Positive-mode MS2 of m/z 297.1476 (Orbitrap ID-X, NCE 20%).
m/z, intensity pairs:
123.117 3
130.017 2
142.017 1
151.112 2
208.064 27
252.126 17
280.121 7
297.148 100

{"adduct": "[M+H]+", "formula": "C14H21ClN4O", "fragments": "280.121 C14H19ClN3O+; 252.126 C13H19ClN3+; 208.064 C10H11ClN3+; 123.117 C9H15+", "smiles": "CC(C)(CC1CCCN(c2ncncc2Cl)C1)C(N)=O"}
